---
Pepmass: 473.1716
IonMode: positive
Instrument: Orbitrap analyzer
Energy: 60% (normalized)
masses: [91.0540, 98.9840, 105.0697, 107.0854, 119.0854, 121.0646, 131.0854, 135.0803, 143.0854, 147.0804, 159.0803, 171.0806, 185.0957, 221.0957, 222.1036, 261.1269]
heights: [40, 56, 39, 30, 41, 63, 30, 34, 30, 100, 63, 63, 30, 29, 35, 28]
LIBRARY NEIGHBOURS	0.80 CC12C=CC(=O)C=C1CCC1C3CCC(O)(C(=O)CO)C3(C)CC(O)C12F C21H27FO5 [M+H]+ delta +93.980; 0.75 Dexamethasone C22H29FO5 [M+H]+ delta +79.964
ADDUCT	[M+H]+
CANDIDATE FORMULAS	C20H34Cl2O8 (+2.6 ppm), C22H30FO8P (-4.0 ppm), C16H32ClF3N2O6S (+4.6 ppm); 159 CHNOPSFCl formulas within 5 ppm
FORMULA	C22H30FO8P
FRAGMENTS	171.0806 C12H11O+, 159.0803 C11H11O+, 147.0804 C10H11O+, 121.0646 C8H9O+, 98.9840 H4O4P+
CLASS	Pregnane steroids
GROUPS	ketone, alcohol, phosphate, steroid-type tetracycle
SMILES	CC1CC2C3CCC4=CC(=O)C=CC4(C)C3(F)C(O)CC2(C)C1(O)C(=O)COP(=O)(O)O
